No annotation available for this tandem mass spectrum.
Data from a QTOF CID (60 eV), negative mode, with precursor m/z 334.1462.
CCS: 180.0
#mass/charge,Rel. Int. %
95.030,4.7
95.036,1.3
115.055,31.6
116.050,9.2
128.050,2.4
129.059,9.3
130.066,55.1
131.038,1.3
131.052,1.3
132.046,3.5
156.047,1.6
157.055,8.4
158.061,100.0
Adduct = [M-H]-
Formula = C18H22FNO4
Smiles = O=C(O)C(CNC(=O)C1(c2ccccc2F)CC1)C1CCOCC1
Name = 3-{[1-(2-fluorophenyl)cyclopropyl]formamido}-2-(oxan-4-yl)propanoic acid
